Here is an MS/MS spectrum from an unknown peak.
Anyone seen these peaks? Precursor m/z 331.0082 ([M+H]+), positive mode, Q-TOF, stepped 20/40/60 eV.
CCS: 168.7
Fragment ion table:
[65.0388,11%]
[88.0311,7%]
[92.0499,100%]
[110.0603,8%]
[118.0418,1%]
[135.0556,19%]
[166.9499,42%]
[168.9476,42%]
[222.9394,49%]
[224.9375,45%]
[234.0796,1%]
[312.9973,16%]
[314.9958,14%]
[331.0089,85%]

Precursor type [M+H]+; M(neutral) = 331.0082 - 1.0073 = 330.0009 Da.
Allowing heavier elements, C15H11BrN2O2 fits at +1.6 ppm (RDBE 11).
Observed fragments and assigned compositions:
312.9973 C15H10BrN2O+, loss of water (H2O)
222.9394 C9H4BrO2+, loss of C6H8N2
166.9499 C7H4Br+, loss of C8H8N2O2
135.0556 C7H7N2O+, loss of C8H5BrO
92.0499 C6H6N+, loss of C9H6BrNO2
These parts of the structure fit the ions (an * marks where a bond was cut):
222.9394 *C(=O)c1cc2cc(Br)ccc2o1
135.0556 *C(=O)Nc1cccc(C)n1
92.0499 *c1cccc(C)n1
The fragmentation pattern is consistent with Cc1cccc(NC(=O)c2cc3cc(Br)ccc3o2)n1, formula C15H11BrN2O2.
